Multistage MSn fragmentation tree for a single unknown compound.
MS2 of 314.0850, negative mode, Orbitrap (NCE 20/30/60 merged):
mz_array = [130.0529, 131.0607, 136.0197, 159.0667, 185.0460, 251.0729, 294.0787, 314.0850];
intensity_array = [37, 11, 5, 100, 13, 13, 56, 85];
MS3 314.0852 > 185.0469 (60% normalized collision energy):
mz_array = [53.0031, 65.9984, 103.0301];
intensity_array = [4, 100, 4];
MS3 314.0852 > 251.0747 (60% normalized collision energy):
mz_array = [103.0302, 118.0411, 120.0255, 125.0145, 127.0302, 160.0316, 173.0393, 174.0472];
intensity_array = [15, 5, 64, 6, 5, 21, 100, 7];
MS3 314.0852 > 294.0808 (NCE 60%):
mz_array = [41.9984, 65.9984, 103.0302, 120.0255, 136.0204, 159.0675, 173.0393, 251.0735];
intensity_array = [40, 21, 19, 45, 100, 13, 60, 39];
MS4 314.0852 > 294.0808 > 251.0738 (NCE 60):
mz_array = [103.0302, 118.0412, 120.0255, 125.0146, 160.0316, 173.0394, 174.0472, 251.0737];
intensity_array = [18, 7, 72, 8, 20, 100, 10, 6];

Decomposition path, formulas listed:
C15H10F2N5O- -(C6H5F2N)-> C9H5N4O-
C15H10F2N5O- -(FH)-> C15H9FN5O- -(CHNO)-> C14H8FN4-
- Adduct: [M-H]-
- Determine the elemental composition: C15H11F2N5O
- Structure, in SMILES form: O=C(Cc1nc(-c2ccccn2)n[nH]1)Nc1cc(F)ccc1F
- Annotated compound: N-(2,5-DIFLUOROPHENYL)-2-[3-(PYRIDIN-2-YL)-1H-1,2,4-TRIAZOL-5-YL]ACETAMIDE
